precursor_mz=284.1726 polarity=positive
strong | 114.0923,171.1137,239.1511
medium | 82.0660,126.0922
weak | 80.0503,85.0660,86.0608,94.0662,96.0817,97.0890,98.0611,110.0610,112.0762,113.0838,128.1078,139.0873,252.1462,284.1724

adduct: [M+H]+
formula: C12H21N5O3
rdbe: 5
smiles: COCC1(C(N)=O)CCCN1Cc1nc(N(C)C)no1
instrument: Bruker timsTOF Pro 2
collision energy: 20/40/60 eV combined
ccs: 165.4
